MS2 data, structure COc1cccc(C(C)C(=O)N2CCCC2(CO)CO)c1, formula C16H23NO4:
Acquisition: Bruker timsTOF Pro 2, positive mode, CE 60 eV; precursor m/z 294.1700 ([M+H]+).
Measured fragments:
Ion m/z|height
77.0398|67.3
79.0556|59.4
81.0583|6.3
91.0555|39.0
96.0816|41.4
102.0474|5.6
103.0549|78.9
105.0708|100.0
119.0494|7.5
120.0578|38.3
135.0811|45.9
202.1231|7.6
